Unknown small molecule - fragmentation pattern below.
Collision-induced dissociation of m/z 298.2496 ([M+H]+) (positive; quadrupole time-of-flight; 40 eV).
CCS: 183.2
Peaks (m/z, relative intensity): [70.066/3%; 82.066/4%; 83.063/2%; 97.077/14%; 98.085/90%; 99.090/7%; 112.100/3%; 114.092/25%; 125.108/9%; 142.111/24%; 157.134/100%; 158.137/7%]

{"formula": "C16H31N3O2", "smiles": "COCCN1CCN(CCC(=O)NC2CCCCC2)CC1"}
